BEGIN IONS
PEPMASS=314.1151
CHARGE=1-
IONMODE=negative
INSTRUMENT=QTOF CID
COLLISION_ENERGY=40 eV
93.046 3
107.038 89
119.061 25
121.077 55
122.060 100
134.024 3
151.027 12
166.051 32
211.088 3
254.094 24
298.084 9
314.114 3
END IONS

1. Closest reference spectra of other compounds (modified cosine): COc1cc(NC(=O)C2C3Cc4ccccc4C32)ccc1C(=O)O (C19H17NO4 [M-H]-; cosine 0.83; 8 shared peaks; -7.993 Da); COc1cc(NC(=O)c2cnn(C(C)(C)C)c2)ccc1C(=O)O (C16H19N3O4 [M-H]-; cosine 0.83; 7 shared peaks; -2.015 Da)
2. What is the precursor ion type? [M-H]-
3. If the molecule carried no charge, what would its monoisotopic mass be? 315.1219
4. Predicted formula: C16H17N3O4
5. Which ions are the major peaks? 166.051 C8H8NO3-; 122.060 C7H8NO-; 121.077 C7H9N2-; 119.061 C7H7N2-; 107.038 C6H5NO-
6. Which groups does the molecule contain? carboxylic acid, amide, methoxy, benzene ring, pyrazole
7. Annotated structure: COc1cc(NC(=O)c2cnn3c2CCCC3)ccc1C(=O)O
